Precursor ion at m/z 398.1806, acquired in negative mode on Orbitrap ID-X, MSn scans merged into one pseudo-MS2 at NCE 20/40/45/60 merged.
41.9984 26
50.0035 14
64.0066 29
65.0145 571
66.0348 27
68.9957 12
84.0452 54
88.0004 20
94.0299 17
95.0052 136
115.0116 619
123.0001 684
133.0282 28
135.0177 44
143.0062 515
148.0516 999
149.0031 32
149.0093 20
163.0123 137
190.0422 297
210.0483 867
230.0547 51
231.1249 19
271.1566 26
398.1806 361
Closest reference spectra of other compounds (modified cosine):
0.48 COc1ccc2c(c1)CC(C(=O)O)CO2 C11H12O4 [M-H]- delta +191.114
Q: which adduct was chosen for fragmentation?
[M-H]-
Formulas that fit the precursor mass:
C18H24F3N5O2 (-0.8 ppm), C14H31FN5O3PS (+2.4 ppm), C23H29NO3S (+2.7 ppm), C21H31F2NS2 (+3.2 ppm), C18H30ClN5OS (+4.8 ppm); 40 CHNOPSFCl formulas within 5 ppm
Elemental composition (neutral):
C18H24F3N5O2
2D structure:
O=C(Nc1cn(CC(F)(F)F)nc1C1CC1)N1CCC(N2CCCC2=O)CC1
